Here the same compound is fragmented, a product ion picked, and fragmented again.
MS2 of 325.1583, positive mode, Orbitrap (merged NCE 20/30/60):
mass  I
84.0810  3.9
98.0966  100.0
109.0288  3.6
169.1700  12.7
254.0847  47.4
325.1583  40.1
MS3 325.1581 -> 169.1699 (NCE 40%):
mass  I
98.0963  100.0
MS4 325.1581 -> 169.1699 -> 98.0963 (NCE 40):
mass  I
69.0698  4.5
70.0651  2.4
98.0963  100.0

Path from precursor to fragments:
C16H25N2O3S+ -(C6H4O3S)-> C10H21N2+ -(C4H9N)-> C6H12N+
1. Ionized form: [M+H]+
2. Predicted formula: C16H24N2O3S
3. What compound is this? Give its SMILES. O=S(=O)(c1ccccc1O)N1CCC(CN2CCCC2)CC1
